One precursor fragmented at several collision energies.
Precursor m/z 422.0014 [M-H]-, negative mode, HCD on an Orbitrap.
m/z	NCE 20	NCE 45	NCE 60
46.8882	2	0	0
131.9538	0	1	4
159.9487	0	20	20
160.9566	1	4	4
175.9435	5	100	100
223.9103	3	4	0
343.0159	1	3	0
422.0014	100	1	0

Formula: C19H15Cl2NO4S
Class: Benzene and substituted derivatives / Biphenyls and derivatives
Smiles: COc1ccc(-c2ccccc2)cc1NS(=O)(=O)c1cc(Cl)cc(Cl)c1O
